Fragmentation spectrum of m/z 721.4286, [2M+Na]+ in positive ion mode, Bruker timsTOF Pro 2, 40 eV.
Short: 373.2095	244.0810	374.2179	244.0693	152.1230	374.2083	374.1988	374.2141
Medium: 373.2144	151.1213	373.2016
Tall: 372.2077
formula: C19H31N3OS
rdbe: 6
smiles: CC(C)Sc1ccc(C(C)NC(=O)N2CCC(CN(C)C)C2)cc1
